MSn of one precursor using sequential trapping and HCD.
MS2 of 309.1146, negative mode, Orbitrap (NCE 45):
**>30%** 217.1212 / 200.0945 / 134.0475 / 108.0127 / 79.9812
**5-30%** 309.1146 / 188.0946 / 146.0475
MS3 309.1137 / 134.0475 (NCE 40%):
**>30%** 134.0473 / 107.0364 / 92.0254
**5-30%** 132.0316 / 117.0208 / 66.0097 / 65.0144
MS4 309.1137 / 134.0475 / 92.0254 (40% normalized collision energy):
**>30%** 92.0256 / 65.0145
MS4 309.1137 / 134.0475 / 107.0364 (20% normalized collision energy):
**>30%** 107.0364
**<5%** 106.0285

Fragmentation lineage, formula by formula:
C12H17N6O2S-, minus C7H13NO2S gives C5H4N5-, minus CH2N2 gives C4H2N3-
C12H17N6O2S-, minus C7H13NO2S gives C5H4N5-, minus CHN gives C4H3N4-
Question: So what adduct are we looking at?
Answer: [M-H]-
Question: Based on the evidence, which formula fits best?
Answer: C12H18N6O2S
Question: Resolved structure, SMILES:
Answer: c12ncnc(N3CCC(NS(=O)(=O)CC)CC3)c1[nH]cn2
